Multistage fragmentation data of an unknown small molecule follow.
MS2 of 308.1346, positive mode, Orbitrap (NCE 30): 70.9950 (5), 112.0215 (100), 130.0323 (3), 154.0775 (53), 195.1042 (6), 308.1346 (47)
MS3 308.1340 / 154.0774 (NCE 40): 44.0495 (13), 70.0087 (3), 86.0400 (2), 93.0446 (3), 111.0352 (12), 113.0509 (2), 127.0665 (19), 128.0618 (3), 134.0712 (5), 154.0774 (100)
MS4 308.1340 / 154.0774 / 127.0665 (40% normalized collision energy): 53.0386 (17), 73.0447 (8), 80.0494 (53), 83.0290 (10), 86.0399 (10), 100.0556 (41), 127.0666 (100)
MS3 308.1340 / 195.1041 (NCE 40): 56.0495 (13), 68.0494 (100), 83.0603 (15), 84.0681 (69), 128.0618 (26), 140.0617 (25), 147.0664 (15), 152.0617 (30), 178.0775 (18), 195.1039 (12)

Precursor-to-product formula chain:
C14H19FN5S+, minus C7H10N2S gives C7H9FN3+, minus CHN gives C6H8FN2+
C14H19FN5S+, minus C5H7NS gives C9H12FN4+
{"adduct": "[M+H]+", "formula": "C14H18FN5S", "smiles": "Cc1nc(CN2CCN(c3ncnc(C)c3F)CC2)cs1"}
